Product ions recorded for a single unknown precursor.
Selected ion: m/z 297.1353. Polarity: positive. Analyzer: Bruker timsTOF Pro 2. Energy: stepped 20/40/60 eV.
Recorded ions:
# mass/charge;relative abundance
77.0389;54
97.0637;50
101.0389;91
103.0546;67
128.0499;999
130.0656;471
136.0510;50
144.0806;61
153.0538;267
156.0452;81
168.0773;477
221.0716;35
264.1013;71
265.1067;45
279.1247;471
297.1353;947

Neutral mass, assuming [M+H]+: 297.1353 - 1.0073 = 296.1280 Da.
Even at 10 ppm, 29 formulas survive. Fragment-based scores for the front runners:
C8H18ClFN8O +1.4 ppm, 91%
C13H17FN4O3 -1.5 ppm, 79%
C16H16N4O2 +2.4 ppm, 97%
C11H17ClN8 +5.2 ppm, 58%
C13H20N4O2S -9.0 ppm, 77%
Fragment-based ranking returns C16H16N4O2; error = +2.4 ppm, RDBE = 11.
Main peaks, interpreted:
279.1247 C16H15N4O+, loss of water (H2O)
264.1013 C15H12N4O+, loss of CH5O
168.0773 C7H10N3O2+, loss of C9H7N
156.0452 C10H6NO+, loss of C6H11N3O
153.0538 C6H7N3O2+, loss of C10H10N
136.0510 C6H6N3O+, loss of C10H11NO
130.0656 C9H8N+, loss of C7H9N3O2
128.0499 C9H6N+, loss of C7H11N3O2
77.0389 C6H5+, loss of C10H12N4O2; phenyl
Assigned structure COc1c(NC(=O)c2nccc3ccccc23)c(C)nn1C; molecular formula C16H16N4O2.
